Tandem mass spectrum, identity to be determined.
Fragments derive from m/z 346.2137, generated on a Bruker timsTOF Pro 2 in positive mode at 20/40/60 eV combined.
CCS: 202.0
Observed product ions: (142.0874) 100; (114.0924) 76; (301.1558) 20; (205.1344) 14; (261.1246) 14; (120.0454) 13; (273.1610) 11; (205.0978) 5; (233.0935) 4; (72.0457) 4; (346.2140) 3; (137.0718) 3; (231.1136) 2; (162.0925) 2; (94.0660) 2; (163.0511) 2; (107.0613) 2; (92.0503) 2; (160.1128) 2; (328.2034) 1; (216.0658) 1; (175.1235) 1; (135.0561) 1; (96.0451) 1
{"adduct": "[M+H]+", "neutral_mass": "345.2052", "precursor_ion": "C19H28N3O3+", "fragments": "301.1558 C17H21N2O3+, 273.1610 C16H21N2O2+, 261.1246 C14H17N2O3+, 205.1344 C12H17N2O+, 205.0978 C11H13N2O2+, 142.0874 C7H12NO2+, 120.0454 C7H6NO+, 114.0924 C6H12NO+", "neutral_losses": "C2H7N (dimethylamine or ethylamine) to 301.1558", "formula": "C19H27N3O3", "rdbe": "8", "groups": "amide, benzene ring", "name": "N'-[4-(cyclopentylcarbamoyl)phenyl]-N-ethylpentanediamide", "smiles": "CCNC(=O)CCCC(=O)Nc1ccc(C(=O)NC2CCCC2)cc1"}
